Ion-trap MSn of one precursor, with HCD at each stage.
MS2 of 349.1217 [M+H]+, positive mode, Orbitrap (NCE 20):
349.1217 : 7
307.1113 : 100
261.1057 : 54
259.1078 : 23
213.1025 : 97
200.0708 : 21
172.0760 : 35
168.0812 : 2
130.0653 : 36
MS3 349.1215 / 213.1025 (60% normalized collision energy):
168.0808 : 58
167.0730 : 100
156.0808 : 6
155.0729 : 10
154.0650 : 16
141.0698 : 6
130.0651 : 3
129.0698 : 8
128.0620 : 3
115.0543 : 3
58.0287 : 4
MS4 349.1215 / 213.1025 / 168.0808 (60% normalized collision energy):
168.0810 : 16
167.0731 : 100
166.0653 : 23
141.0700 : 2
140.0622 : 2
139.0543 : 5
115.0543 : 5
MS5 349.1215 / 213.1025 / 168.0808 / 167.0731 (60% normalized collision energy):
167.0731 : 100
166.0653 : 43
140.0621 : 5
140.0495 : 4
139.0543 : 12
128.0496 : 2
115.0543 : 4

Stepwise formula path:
C17H21N2O4S+, minus C4H8O3S gives C13H13N2O+, minus CH3NO gives C12H10N+, minus H gives C12H9N+
{"formula": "C17H20N2O4S", "name": "EiM08-11071", "smiles": "CSCCC(NC(=O)Cn1cc(C(C)=O)c2ccccc21)C(=O)O"}
